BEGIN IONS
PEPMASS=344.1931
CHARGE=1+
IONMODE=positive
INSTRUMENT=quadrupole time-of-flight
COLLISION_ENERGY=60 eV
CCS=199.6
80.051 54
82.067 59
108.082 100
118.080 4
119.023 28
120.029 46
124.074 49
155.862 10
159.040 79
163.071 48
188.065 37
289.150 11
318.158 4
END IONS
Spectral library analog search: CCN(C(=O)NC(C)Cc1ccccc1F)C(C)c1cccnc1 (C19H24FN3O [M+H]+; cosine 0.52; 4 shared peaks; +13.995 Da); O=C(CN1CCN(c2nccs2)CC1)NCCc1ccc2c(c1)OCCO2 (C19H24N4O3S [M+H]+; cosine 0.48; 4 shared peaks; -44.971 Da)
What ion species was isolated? [M+H]+
What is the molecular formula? C17H24F3N3O
If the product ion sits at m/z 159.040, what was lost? C9H19N3O
Which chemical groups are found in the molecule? amide; secondary amine; tertiary amine; benzene ring; piperidine; trifluoromethyl
Assigned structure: CNCC(=O)NCC1CCCN(C)C1c1ccc(C(F)(F)F)cc1
Structure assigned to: N-({1-methyl-2-[4-(trifluoromethyl)phenyl]piperidin-3-yl}methyl)-2-(methylamino)acetamide
